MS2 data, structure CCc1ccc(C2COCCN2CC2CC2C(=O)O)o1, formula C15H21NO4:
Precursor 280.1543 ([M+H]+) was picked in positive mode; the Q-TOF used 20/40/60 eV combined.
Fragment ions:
71.0490 (33), 81.0334 (67), 82.0651 (25), 95.0491 (64), 95.0857 (21), 96.0812 (33), 99.0443 (67), 108.0570 (33), 110.0600 (25), 123.0808 (259), 124.0766 (272), 128.0708 (25), 139.0755 (25), 142.0867 (999), 170.0815 (174), 181.1103 (35), 262.1443 (33), 280.1542 (148)
Ion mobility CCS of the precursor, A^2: 164.8
